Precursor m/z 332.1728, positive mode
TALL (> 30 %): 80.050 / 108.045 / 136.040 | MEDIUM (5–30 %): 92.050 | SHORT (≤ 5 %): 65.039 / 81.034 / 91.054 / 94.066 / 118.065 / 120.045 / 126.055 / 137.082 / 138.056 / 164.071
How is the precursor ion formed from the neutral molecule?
[M+H]+
Formula:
C16H21N5O3
Which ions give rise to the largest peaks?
138.056 C7H8NO2+; 136.040 C7H6NO2+; 120.045 C7H6NO+; 108.045 C6H6NO+; 92.050 C6H6N+; 80.050 C5H6N+
Propose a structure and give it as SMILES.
CCOc1nc(C)ccc1C(=O)N1CC(OC)C(c2c[nH]nn2)C1
MS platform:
Bruker timsTOF Pro 2
Collision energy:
60 eV
